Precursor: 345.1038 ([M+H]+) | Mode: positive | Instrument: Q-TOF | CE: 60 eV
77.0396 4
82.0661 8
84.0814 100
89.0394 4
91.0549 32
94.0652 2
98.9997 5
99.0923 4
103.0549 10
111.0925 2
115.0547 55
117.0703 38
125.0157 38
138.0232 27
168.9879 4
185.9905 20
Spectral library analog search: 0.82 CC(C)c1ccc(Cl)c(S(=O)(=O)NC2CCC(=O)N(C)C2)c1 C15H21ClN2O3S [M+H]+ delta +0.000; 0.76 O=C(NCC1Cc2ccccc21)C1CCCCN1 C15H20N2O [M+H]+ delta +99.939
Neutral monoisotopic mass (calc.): 344.0961
Which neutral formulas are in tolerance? C15H21ClN2O3S (+1.1 ppm), C15H19Cl2FN4 (-1.6 ppm), C20H18ClFO2 (-4.1 ppm), C24H12N2O (+4.5 ppm), C10H15F3N4O6 (+6.3 ppm); 92 CHNOPSFCl formulas within 10 ppm
Neutral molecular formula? C15H21ClN2O3S
Precursor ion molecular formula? C15H22ClN2O3S+
What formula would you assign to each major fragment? 185.9905 C8H7ClOS+, 125.0157 C7H6Cl+, 117.0703 C9H9+, 115.0547 C9H7+, 103.0549 C8H7+, 91.0549 C7H7+, 84.0814 C5H10N+, 82.0661 C5H8N+
Any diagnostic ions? 125.0157 = chlorobenzyl, 91.0549 = benzyl/tropylium, 77.0396 = phenyl
Output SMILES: c1c(C(C)C)ccc(Cl)c1S(=O)(=O)NC1CCCCNC1=O
